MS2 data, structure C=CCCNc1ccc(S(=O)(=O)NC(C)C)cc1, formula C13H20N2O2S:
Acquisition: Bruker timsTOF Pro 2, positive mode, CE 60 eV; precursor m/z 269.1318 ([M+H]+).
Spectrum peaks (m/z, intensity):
m/z 65.0390 intensité 4
m/z 75.0238 intensité 3 = C6H3+
m/z 76.0314 intensité 15 = C6H4+
m/z 77.0391 intensité 11 = C6H5+
m/z 78.0345 intensité 4
m/z 78.0468 intensité 8 = C6H6+
m/z 79.0421 intensité 6
m/z 80.0495 intensité 7
m/z 92.0498 intensité 13 = C6H6N+
m/z 93.0574 intensité 11 = C6H7N+
m/z 94.0416 intensité 7
m/z 104.0499 intensité 58 = C7H6N+
m/z 105.0578 intensité 100 = C7H7N+
m/z 108.0448 intensité 10
m/z 122.0606 intensité 4
m/z 185.0385 intensité 7 = C7H9N2O2S+
CCS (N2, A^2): 171.7
